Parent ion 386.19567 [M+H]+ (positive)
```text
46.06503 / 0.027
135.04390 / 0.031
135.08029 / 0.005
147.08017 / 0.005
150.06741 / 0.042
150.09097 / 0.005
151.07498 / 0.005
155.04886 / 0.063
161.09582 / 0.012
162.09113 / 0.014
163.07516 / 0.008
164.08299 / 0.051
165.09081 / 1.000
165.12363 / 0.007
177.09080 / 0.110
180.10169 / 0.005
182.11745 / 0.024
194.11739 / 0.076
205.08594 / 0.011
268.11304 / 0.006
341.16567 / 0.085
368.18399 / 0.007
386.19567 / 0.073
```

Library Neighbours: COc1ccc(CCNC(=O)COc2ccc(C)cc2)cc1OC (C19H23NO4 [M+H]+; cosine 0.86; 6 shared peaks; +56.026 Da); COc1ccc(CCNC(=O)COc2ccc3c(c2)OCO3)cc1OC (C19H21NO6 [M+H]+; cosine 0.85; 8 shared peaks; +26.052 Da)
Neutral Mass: 385.1889
Formula: C22H27NO5
Precursor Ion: C22H28NO5+
Smiles: COc1ccc(CCNC(=O)COc2cccc3c2OC(C)(C)C3)cc1OC
Instrument: Orbitrap ID-X
Collision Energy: NCE 30%
